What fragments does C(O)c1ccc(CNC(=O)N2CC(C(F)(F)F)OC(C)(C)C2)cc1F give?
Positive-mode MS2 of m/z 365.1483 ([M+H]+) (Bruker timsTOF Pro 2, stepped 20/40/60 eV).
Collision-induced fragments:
strong (>30%): 184.0952 [C7H13F3NO+] 347.1387 [C16H19F4N2O2+] 365.1487 [C16H21F4N2O3+]
medium (5-30%): 91.0552 109.0456 111.0615 139.0563 182.0796 [C7H11F3NO+]
Collision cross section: 184.4
